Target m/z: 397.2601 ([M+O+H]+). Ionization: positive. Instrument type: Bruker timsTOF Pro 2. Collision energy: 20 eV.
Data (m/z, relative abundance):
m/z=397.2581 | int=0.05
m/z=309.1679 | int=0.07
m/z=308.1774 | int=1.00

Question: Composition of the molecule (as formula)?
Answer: C23H32N4O
Question: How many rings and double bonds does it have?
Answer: 10
Question: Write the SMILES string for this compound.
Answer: CCN(CC)C1CCN(C(=O)c2cnn(C3CCCC3)c2-c2ccccc2)C1
